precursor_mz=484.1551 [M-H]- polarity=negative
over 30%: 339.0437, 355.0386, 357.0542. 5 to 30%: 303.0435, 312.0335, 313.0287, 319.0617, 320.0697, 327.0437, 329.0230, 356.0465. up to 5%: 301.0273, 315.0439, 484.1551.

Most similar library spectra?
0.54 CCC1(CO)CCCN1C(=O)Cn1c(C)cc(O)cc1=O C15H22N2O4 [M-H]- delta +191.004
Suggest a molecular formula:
C24H25ClFN5O3
Precursor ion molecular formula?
C24H24ClFN5O3-
Give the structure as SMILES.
C=CC(=O)Nc1cc2c(Nc3ccc(F)c(Cl)c3)ncnc2cc1OCCCN1CCOCC1
Assigned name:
Canertinib
Instrument:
Orbitrap ID-X
Which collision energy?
45% (normalized)
